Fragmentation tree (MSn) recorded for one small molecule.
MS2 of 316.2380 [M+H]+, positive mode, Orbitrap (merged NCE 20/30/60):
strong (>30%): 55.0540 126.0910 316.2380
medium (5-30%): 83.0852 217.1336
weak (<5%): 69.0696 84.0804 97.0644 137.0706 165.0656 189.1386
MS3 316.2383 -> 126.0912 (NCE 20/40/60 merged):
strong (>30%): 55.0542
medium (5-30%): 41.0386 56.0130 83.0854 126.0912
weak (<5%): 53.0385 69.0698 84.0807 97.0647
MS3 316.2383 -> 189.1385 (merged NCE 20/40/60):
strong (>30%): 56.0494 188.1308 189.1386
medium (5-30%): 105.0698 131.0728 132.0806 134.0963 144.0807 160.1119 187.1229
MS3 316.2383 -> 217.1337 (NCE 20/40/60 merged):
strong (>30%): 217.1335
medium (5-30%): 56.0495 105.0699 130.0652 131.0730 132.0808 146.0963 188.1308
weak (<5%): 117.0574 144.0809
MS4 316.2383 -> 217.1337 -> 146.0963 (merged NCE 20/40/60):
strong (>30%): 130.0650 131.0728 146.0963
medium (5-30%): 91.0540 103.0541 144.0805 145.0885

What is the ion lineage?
C19H30N3O+ -(C12H18N2)-> C7H12NO+
C19H30N3O+ -(C7H13NO)-> C12H17N2+
C19H30N3O+ -(C6H13N)-> C13H17N2O+ -(C3H5NO)-> C10H12N+
What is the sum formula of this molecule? C19H29N3O. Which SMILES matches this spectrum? Cc1cccc(N2CCN(C(=O)N3CCC(C)CC3)CC2)c1C.
